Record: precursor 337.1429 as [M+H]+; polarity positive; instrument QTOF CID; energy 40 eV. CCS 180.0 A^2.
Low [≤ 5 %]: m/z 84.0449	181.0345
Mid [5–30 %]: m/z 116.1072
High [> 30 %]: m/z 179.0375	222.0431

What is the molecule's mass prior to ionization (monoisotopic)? 336.1353. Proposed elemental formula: C16H21ClN4O2. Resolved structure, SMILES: C1(C)COCCCN1C(=O)NCc1nc2cccc(Cl)c2n1C.
